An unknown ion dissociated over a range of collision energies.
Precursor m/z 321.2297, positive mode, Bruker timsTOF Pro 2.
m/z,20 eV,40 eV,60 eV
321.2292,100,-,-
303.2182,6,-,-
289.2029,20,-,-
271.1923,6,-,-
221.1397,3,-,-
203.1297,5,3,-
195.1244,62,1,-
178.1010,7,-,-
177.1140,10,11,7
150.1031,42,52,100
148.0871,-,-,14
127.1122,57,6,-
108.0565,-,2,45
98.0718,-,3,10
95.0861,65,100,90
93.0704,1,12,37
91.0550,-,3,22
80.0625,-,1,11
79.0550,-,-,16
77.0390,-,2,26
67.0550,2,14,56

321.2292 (C17H29N4O2+) dominates at low energy and 150.1031 (C8H12N3+) at high energy.
Ion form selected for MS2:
[M+H]+
Top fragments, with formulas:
289.2029 C16H25N4O+; 195.1244 C9H15N4O+; 177.1140 C9H13N4+; 150.1031 C8H12N3+; 148.0871 C8H10N3+; 127.1122 C8H15O+; 108.0565 C5H6N3+; 95.0861 C7H11+
Formula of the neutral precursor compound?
C17H28N4O2
Please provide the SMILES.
COC1(C)CC(NC2CCCN(c3ccn(C)n3)C2=O)C1(C)C
